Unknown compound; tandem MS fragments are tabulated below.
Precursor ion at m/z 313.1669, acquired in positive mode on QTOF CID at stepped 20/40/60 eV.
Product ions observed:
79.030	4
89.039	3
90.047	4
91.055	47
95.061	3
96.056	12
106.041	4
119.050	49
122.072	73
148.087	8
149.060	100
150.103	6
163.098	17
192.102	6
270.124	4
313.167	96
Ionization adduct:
[M+H]+
Molecular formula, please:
C17H20N4O2
Candidate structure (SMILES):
COC(=O)c1cccc(CN2CCN(c3ncccn3)CC2)c1
What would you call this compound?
methyl 3-{[4-(pyrimidin-2-yl)piperazin-1-yl]methyl}benzoate
